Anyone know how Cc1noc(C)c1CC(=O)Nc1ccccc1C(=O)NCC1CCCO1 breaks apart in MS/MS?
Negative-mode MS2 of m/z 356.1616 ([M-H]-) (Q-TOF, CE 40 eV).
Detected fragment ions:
> 30 % at m/z 219.1138 [C12H15N2O2-], 117.0460 [C7H5N2-], 135.0564 [C7H7N2O-], 201.1035 [C12H13N2O-].
5–30 % at m/z 92.0510 [C6H6N-], 145.0411 [C8H5N2O-], 171.0921 [C11H11N2-].
≤ 5 % at m/z 183.0920 [C12H11N2-].
